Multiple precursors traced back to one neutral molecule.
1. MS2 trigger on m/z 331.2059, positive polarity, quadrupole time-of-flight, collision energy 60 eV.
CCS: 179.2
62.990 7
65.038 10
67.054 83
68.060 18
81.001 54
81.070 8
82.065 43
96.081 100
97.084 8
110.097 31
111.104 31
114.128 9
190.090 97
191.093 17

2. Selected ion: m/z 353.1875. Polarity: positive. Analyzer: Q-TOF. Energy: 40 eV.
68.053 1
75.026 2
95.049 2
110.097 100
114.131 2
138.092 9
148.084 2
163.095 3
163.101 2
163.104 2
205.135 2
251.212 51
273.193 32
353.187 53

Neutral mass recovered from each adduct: 330.1986 from 331.2059 as [M+H]+; 330.1983 from 353.1875 as [M+Na]+.
Q: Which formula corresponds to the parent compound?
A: C16H30N2O3S
Q: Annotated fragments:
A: from the [M+H]+ precursor, 190.090 C8H16NO2S+; 96.081 C6H10N+; 82.065 C5H8N+; 81.001 CH5O2S+; 67.054 C5H7+
Q: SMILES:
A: CC1CC(C)CN(C(=O)CN(C)C2CCCC2S(C)(=O)=O)C1
Q: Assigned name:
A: 1-(3,5-dimethylpiperidin-1-yl)-2-[(2-methanesulfonylcyclopentyl)(methyl)amino]ethan-1-one
